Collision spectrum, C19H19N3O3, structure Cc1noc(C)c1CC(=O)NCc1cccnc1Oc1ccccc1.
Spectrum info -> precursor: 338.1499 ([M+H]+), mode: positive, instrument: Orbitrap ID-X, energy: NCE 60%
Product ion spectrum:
68.0493 : 82 [C4H6N+] | 91.0541 : 36 | 96.0443 : 111 [C5H6NO+] | 110.0599 : 67 [C6H8NO+] | 128.0619 : 110 | 129.0697 : 835 | 139.0542 : 37 | 141.0698 : 31 | 154.0650 : 63 [C11H8N+] | 155.0729 : 73 [C11H9N+] | 156.0806 : 707 [C11H10N+] | 166.0651 : 138 [C12H8N+] | 167.0729 : 74 [C12H9N+] | 172.0757 : 117 [C11H10NO+] | 183.0679 : 200 [C12H9NO+] | 184.0756 : 1000 [C12H10NO+].
